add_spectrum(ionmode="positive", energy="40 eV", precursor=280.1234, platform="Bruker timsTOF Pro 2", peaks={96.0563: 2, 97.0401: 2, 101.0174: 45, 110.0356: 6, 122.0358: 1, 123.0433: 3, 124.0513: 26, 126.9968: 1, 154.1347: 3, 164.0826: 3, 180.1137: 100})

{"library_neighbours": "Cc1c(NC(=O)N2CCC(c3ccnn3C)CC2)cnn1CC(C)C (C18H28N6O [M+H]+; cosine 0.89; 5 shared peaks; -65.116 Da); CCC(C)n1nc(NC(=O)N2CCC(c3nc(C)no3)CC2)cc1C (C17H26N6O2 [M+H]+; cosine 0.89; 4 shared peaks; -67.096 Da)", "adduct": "[M+H]+", "candidate_formulas": "C7H12F3N9 (-2.3 ppm), C12H17N5OS (+2.7 ppm), C10H22N3O2PS (-3.3 ppm), C14H18ClN3O (+8.2 ppm); 21 CHNOPSFCl formulas within 10 ppm", "formula": "C12H17N5OS", "fragments": "180.1137 C9H14N3O+, 124.0513 C5H6N3O+, 101.0174 C3H5N2S+", "rdbe": "7", "smiles": "CC(C)(C)Cc1cc(NC(=O)Nc2nccs2)n[nH]1", "name": "3-[5-(2,2-dimethylpropyl)-1H-pyrazol-3-yl]-1-(1,3-thiazol-2-yl)urea"}
